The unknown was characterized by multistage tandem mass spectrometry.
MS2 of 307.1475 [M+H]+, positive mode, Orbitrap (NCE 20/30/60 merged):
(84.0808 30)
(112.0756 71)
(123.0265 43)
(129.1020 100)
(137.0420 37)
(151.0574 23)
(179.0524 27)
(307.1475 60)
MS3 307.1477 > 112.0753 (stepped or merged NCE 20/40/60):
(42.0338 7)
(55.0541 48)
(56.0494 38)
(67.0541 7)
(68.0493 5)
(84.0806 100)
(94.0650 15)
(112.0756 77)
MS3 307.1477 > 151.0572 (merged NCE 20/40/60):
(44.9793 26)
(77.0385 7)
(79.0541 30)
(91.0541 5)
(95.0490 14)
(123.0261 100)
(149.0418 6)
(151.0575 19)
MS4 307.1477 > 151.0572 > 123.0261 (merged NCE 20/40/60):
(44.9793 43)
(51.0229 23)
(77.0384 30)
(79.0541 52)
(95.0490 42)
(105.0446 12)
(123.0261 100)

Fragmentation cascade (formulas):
C16H23N2O2S+ -(C10H13NOS)-> C6H10NO+
C16H23N2O2S+ -(C7H12N2O2)-> C9H11S+ -(C2H4)-> C7H7S+
Give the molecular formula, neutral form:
C16H22N2O2S
Canonical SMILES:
Cc1ccc(SCCC(=O)N2CCC(C(N)=O)CC2)cc1
